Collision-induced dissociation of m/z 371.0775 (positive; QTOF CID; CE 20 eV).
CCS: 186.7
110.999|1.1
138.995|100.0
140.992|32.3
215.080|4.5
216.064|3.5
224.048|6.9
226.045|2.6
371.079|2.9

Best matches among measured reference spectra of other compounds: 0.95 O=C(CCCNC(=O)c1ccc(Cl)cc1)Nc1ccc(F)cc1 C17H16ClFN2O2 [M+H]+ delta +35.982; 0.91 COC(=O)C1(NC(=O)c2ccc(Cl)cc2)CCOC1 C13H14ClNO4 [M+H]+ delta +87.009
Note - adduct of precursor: [M+H]+
Neutral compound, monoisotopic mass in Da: 370.0696
So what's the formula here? C17H14ClF3N2O2
Annotated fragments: 224.048 C11H11ClNO2+, 216.064 C10H9F3NO+, 138.995 C7H4ClO+
Identify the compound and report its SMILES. Clc1ccc(C(=O)NCCCC(=O)Nc2ccc(F)c(F)c2F)cc1
